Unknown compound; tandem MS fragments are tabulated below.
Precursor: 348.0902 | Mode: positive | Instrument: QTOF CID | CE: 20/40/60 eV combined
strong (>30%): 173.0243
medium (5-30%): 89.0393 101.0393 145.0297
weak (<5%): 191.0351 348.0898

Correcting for [M+H]+, the parent compound comes out at 348.0902 - 1.0073 = 347.0829 Da.
formula_candidates=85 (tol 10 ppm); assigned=C17H17NO5S; error=+0.5 ppm; rdbe=10
Assign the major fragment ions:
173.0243 C10H5O3+, loss of C7H13NO2S
145.0297 C9H5O2+, loss of C8H13NO3S
101.0393 C8H5+, loss of C9H13NO5S
Pieces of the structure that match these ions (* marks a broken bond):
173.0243 *C(=O)c1cc2ccccc2oc1=O
145.0297 *c1cc2ccccc2oc1=O
Formula C17H17NO5S - structure O=C(c1cc2ccccc2oc1=O)N(C1CC1)C1CCS(=O)(=O)C1.
